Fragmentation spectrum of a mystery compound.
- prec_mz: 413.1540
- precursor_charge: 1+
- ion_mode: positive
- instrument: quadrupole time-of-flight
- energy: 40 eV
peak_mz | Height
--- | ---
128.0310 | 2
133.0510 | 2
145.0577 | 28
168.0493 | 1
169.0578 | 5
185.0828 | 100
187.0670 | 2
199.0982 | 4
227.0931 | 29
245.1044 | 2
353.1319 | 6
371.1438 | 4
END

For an [M+H]+ ion, the uncharged species has mass 413.1540 - 1.0073 = 412.1467 Da.
Accurate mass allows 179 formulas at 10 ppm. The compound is C20H18F2N6O2 (+1.9 ppm, 14 rings plus double bonds).
How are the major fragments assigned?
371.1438 C18H17F2N6O+, loss of ketene (C2H2O)
353.1319 C18H15F2N6+, loss of C2H4O2
227.0931 C12H11N4O+, loss of C8H8F2N2O
199.0982 C11H11N4+, loss of C9H8F2N2O2
169.0578 C8H7F2N2+, loss of C12H12N4O2
145.0577 C6H7F2N2+, loss of C14H12N4O2
This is 3-{3-cyano-5,7-dimethylpyrazolo[1,5-a]pyrimidin-6-yl}-N-(2-acetamido-4,5-difluorophenyl)propanamide (C20H18F2N6O2): CC(=O)Nc1cc(F)c(F)cc1NC(=O)CCc1c(C)nc2c(C#N)cnn2c1C
